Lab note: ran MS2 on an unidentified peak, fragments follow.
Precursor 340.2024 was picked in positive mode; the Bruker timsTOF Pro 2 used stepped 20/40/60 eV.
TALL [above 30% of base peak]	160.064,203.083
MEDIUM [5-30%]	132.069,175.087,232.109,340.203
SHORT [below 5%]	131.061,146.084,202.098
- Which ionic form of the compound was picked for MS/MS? [M+H]+
- Neutral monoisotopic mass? 339.1947
- Assign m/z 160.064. C9H8N2O+
- The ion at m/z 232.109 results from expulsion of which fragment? C8H12
- From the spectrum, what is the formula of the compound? C20H25N3O2
- Any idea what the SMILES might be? CC1C(=O)Nc2cc(C(=O)N3CC(C4CC4)C3C3CC3)ccc2N1C
